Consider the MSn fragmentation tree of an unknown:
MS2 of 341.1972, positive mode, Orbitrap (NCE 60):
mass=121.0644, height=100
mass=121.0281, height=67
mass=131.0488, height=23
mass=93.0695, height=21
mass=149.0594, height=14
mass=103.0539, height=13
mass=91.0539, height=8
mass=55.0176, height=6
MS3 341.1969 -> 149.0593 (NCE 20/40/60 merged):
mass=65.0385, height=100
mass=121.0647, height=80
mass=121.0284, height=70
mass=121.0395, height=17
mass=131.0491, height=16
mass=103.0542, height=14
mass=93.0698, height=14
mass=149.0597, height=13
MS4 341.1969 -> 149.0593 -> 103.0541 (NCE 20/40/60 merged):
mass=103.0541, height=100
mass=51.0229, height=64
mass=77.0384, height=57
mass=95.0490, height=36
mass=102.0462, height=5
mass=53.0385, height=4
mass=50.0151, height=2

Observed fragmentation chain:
C19H25N4O2+ -(C10H16N4)-> C9H9O2+ -(CH2O2)-> C8H7+
State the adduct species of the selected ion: [M+H]+. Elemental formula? C19H24N4O2. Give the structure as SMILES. c1ccc(C(=O)N2CCC(c3nc(C4CC4)n[nH]3)CC2)c(OCC)c1. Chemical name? 4-(5-CYCLOPROPYL-4H-1,2,4-TRIAZOL-3-YL)-1-(2-ETHOXYBENZOYL)PIPERIDINE.
